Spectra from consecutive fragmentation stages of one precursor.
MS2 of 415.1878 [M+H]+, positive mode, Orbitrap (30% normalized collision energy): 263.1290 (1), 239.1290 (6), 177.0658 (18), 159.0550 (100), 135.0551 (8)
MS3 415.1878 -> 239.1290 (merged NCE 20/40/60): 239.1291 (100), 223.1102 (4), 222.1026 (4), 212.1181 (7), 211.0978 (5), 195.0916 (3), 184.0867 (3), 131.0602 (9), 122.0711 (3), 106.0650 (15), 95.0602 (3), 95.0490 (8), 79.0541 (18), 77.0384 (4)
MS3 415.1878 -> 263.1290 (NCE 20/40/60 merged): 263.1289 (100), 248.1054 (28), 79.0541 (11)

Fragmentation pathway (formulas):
C23H23N6O2+ -(C9H8N2O2)-> C14H15N4+
C23H23N6O2+ -(C7H8N2O2)-> C16H15N4+
FORMULA: C23H22N6O2
SMILES: Cc1cc(NC(=O)c2nn(C)c3ccccc23)ccc1NC(=O)c1cnn2c1CCC2
